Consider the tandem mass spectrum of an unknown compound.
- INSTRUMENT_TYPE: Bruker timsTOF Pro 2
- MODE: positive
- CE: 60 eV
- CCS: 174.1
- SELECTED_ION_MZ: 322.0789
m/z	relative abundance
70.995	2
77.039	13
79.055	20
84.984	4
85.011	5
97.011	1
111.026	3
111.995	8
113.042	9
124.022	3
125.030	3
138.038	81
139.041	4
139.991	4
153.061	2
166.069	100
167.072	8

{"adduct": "[M+H]+", "neutral_mass": "321.0703", "precursor_ion": "C15H17ClN3OS+", "fragments": "166.069 C9H12NS+; 138.038 C7H8NS+; 111.995 C5H3ClN+", "formula": "C15H16ClN3OS", "rdbe": "9", "groups": "amide, pyridine, thiazole, aryl chloride", "smiles": "O=C(NCCc1nc2c(s1)CCCC2)c1ccncc1Cl"}
